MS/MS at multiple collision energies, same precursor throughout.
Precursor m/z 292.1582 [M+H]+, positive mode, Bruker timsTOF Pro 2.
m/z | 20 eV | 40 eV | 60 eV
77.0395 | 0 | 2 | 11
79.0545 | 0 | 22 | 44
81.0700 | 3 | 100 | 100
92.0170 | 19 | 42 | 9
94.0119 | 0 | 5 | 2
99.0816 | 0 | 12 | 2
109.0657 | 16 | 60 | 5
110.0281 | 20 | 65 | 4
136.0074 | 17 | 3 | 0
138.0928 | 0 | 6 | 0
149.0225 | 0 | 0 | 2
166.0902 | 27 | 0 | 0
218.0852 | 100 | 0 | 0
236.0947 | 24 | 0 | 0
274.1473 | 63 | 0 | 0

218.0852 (C9H16NO3S+) dominates at low energy and 81.0700 (C6H9+) at high energy.
Fragments	274.1473 C13H24NO3S+; 236.0947 C9H18NO4S+; 218.0852 C9H16NO3S+; 166.0902 C6H16NO2S+; 136.0074 C3H6NO3S+; 110.0281 C2H8NO2S+; 109.0657 C7H9O+; 99.0816 C6H11O+
Formula	C13H25NO4S
Smiles	CC(C)(C)S(=O)(=O)CCNC(=O)C1(O)CCCCC1
